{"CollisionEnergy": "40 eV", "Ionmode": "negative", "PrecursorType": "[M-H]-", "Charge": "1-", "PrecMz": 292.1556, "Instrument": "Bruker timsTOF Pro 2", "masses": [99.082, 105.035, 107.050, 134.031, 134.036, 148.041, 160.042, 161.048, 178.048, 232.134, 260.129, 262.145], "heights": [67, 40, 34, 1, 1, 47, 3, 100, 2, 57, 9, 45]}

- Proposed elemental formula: C16H23NO4
- Groups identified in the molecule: amide; alcohol; benzene ring
- Identify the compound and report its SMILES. CCC(CC)(CO)CNC(=O)c1ccc2c(c1)COCO2
